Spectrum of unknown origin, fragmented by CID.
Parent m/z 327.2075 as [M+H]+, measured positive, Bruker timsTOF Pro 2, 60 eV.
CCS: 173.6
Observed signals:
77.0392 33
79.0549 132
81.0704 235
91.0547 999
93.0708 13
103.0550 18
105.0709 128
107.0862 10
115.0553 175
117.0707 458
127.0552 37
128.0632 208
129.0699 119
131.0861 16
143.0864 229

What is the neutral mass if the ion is [M+H]+? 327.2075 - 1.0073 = 326.2002 Da.
10 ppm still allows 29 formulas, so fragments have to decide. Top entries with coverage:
C20H26N2O2 +2.4 ppm, 96%
C13H23FN8O +7.2 ppm, 99%
C15H24F2N6 -8.7 ppm, 99%
C25H26 -9.9 ppm, 96%
C15H24F2N6 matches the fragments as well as C20H26N2O2; still, the formula is C20H26N2O2 (+2.4 ppm, RDBE 9).
Identify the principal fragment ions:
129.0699 C10H9+, loss of C10H18N2O2
128.0632 C10H8+, loss of C10H19N2O2
127.0552 C10H7+, loss of C10H20N2O2
117.0707 C9H9+, loss of C11H18N2O2
115.0553 C9H7+, loss of C11H20N2O2
105.0709 C8H9+, loss of C12H18N2O2
91.0547 C7H7+, loss of C13H20N2O2; benzyl/tropylium
81.0704 C6H9+, loss of C14H18N2O2
79.0549 C6H7+, loss of C14H20N2O2
Fragment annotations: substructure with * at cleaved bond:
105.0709 *CC1(*)CC2CCC1C2
91.0547 *Cc1ccccc1
81.0704 *CC1CCC(*)C1
79.0549 *c1ccccc1
Confirmed: NC(=O)C1CCN(C(=O)C2(Cc3ccccc3)CC3CCC2C3)C1 (C20H26N2O2).
